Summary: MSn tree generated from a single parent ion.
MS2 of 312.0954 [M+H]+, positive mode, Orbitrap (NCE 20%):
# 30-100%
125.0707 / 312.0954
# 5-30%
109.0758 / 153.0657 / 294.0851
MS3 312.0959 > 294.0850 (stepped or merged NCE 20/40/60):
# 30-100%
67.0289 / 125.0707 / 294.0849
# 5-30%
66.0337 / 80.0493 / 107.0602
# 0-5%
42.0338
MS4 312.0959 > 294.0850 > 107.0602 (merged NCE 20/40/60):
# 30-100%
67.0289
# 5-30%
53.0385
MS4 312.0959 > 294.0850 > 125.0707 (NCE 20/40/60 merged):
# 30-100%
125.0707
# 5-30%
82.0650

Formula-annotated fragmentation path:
C14H13F3N3O2+ -(H2O)-> C14H11F3N3O+ -(C8H4F3NO)-> C6H7N2+
FORMULA	C14H12F3N3O2
SMILES	Cc1cc(C)nc(C(=O)Nc2ccc(OC(F)(F)F)cc2)n1
